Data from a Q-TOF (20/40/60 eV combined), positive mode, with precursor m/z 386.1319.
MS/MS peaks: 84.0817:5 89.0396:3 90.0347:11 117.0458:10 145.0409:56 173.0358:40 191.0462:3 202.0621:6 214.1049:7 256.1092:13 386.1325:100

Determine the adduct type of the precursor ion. [M+H]+
Annotated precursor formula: C20H18F2N3O3+
Indicative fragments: 84.0817 = tetrahydropyridinium (piperidine type)
Give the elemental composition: C20H17F2N3O3
Resolved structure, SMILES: O=C(c1n[nH]c2ccccc2c1=O)N1CCC(Oc2ccc(F)cc2F)CC1
